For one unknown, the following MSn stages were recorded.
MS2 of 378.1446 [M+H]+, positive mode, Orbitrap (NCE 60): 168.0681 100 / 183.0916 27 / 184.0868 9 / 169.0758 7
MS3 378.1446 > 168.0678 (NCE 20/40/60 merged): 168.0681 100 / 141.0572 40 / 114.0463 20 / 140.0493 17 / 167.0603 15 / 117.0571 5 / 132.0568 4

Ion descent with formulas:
C21H20N3O4+ -(C10H12NO4)-> C11H8N2+
Molecular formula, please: C21H19N3O4. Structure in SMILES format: CC(Oc1ccc2c(c1)OCO2)C(=O)NCc1cccnc1-c1ccncc1.
